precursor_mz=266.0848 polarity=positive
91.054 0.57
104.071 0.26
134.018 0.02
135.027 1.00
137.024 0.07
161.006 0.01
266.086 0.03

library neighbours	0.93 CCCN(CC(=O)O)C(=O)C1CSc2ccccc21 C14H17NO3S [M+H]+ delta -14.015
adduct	[M+H]+
neutral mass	265.0773
formula	C13H15NO3S
diagnostic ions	91.054 = benzyl/tropylium
groups	carboxylic acid, amide, thioether, benzene ring
smiles	CCN(CC(=O)O)C(=O)C1CSc2ccccc21
name	2-[1-(2,3-dihydro-1-benzothiophen-3-yl)-N-ethylformamido]acetic acid
instrument	Bruker timsTOF Pro 2
collision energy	20/40/60 eV combined
ccs	154.8
